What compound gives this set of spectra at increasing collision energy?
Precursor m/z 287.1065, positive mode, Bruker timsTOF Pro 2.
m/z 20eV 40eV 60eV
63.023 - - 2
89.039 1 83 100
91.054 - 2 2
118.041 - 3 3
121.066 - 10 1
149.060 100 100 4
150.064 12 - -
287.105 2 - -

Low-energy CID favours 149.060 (C9H9O2+), whereas high-energy CID favours 89.039 (C7H5+).
Selected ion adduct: [M+H]+
State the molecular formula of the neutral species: C12H18N2O4S
SMILES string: COCc1ccc(C(=O)NCCNS(C)(=O)=O)cc1
